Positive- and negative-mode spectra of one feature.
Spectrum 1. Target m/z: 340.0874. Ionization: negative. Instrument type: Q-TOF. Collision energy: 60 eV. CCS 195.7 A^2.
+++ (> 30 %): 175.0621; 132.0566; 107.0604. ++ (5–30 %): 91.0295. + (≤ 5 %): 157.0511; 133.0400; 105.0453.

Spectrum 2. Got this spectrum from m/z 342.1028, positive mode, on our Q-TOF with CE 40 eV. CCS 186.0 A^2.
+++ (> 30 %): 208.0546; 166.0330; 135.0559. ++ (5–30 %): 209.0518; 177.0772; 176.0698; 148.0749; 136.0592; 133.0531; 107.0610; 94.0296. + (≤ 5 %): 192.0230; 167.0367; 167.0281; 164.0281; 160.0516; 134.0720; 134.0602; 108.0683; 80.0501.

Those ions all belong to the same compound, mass 341.0947 from 340.0874 as [M-H]-; 341.0955 from 342.1028 as [M+H]+.
Neutral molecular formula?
C16H15N5O2S
Note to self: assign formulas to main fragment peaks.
from the [M-H]- precursor, 132.0566 C7H6N3-; 107.0604 C6H7N2-; 91.0295 C5H3N2-
Putative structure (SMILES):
COc1ccc(-c2nsc(NC(=O)c3cnc(C)nc3C)n2)cc1
